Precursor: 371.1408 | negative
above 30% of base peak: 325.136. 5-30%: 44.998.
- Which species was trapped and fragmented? [M+HCOO]-
- Which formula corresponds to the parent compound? C19H19FN2O2
- Label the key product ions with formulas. 325.136 C19H18FN2O2-
- Which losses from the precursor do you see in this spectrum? CH2O2 (formic acid from the adduct) to 325.136
- Elucidated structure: Cc1ccc(NC(=O)Cc2ccc(F)cc2)cc1N1CCCC1=O
- MS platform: Orbitrap ID-X
- Collision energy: 20% (normalized)
